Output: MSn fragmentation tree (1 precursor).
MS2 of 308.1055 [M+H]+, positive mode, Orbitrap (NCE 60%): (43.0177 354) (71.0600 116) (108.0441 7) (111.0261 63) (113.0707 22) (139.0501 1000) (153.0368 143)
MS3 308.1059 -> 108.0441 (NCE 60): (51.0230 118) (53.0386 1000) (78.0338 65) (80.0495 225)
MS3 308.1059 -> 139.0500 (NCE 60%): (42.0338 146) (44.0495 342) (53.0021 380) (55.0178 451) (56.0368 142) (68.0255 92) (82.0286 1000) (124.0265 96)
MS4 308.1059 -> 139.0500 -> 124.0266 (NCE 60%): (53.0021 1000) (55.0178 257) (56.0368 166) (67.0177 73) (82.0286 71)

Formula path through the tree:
C14H18N3O3S+ -(C8H11NOS)-> C6H7N2O2+ -(CH3)-> C5H4N2O2+
1. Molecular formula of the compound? C14H17N3O3S
2. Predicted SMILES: c1cc(CCNC(=O)c2cn(C)nc2OC)sc1C(C)=O
